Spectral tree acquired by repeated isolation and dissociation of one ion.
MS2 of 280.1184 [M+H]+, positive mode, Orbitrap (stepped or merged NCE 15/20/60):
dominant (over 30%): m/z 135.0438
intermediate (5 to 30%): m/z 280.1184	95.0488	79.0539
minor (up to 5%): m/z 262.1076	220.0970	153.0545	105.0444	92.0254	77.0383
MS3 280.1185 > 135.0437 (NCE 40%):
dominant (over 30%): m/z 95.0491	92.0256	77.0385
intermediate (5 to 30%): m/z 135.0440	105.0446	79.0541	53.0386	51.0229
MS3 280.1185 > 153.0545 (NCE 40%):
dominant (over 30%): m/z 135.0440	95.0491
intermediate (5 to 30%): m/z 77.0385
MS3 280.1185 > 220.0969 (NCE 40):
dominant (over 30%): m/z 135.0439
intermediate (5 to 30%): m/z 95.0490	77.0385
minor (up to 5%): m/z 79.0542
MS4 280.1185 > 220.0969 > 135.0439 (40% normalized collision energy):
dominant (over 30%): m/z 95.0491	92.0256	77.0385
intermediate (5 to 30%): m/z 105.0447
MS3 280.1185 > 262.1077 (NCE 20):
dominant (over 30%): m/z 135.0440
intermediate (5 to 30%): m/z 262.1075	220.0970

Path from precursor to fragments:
C14H18NO5+ -(C6H11NO3)-> C8H7O2+
C14H18NO5+ -(C2H4O2)-> C12H14NO3+ -(C4H7NO)-> C8H7O2+
C14H18NO5+ -(H2O)-> C14H16NO4+
1. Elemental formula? C14H17NO5
2. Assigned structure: COc1ccccc1C(=O)N1CCOCC1CC(=O)O
